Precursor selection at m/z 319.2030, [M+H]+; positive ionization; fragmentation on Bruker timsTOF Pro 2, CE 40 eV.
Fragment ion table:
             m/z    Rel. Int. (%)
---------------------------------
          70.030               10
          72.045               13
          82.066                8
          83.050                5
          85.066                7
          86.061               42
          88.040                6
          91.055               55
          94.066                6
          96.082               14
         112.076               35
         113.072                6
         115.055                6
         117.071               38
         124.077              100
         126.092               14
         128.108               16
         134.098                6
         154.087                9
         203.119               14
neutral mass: 318.1943
fragments: 124.077 C7H10NO+, 117.071 C9H9+, 112.076 C6H10NO+, 91.055 C7H7+, 86.061 C4H8NO+
formula: C18H26N2O3
rdbe: 7
name: 3-cyclopropyl-N-(1-methoxy-3-phenylpropan-2-yl)morpholine-4-carboxamide
smiles: COCC(Cc1ccccc1)NC(=O)N1CCOCC1C1CC1
